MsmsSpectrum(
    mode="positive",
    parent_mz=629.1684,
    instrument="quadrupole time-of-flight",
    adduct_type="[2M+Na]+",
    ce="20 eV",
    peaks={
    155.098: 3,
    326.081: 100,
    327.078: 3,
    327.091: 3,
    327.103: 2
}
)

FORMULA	C16H14FNO4
